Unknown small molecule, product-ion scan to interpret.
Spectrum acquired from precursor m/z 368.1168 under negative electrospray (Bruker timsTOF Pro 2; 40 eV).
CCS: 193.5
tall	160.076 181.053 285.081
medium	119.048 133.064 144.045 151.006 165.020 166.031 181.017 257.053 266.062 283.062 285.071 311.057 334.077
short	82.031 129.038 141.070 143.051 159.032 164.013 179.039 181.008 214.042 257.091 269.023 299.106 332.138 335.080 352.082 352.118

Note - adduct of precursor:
[M-H]-
Give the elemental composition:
C20H20ClN3O2
functional_groups:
amide, aniline nitrogen, benzene ring, aryl chloride
Identify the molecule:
3-(7-chloro-4-methyl-1,2,3,4-tetrahydroquinoxaline-1-carbonyl)-N-cyclopropylbenzamide
Compound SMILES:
CN1CCN(C(=O)c2cccc(C(=O)NC3CC3)c2)c2cc(Cl)ccc21
